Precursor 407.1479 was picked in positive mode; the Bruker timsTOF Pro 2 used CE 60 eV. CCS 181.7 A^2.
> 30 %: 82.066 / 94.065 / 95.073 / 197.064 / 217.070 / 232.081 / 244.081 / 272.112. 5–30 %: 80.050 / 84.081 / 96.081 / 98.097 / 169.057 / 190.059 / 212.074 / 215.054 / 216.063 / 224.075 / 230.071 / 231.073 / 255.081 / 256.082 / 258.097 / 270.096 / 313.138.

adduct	[M+H]+
formula	C15H21F3N6O2S
rdbe	7
groups	aniline nitrogen; sulfonamide; piperidine; trifluoromethyl
smiles	C1(CNc2nn3c(C(F)(F)F)nnc3c(C)c2C)CCN(S(C)(=O)=O)CC1
